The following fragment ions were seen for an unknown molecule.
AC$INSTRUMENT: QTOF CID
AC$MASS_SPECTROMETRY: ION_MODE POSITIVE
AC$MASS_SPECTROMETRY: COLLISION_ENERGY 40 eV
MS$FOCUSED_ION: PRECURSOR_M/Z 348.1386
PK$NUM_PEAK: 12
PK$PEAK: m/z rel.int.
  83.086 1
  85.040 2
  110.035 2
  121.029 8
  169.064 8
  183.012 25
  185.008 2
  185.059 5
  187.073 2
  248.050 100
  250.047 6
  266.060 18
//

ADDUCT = [M+H]+
NEUTRAL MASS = 347.1304
PRECURSOR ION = C17H22N3O3S+
FRAGMENTS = 266.060 C11H12N3O3S+; 248.050 C11H10N3O2S+; 183.012 C8H7O3S+
FORMULA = C17H21N3O3S
RDBE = 9
GROUPS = amide; benzene ring; pyrazole
SMILES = C1CCC(n2nccc2NC(=O)c2ccc(S(C)(=O)=O)cc2)CC1
